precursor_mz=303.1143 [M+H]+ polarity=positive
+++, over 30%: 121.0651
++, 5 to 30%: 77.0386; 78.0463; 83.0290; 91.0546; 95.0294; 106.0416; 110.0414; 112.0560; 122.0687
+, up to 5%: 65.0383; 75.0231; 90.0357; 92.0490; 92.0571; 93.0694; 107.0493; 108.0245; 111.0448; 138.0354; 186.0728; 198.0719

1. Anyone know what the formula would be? C16H15FN2O3
2. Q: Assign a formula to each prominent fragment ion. 121.0651 C8H9O+, 112.0560 C6H7FN+, 110.0414 C6H5FN+, 106.0416 C7H6O+, 95.0294 C6H4F+, 91.0546 C7H7+, 78.0463 C6H6+, 77.0386 C6H5+
3. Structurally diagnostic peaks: 121.0651 = methoxybenzyl, 91.0546 = benzyl/tropylium, 77.0386 = phenyl
4. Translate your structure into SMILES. c1(F)ccc(NC(=O)Cc2ccc(OC)cc2)cc1C(N)=O
5. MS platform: Bruker timsTOF Pro 2
6. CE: 60 eV
7. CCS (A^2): 175.1
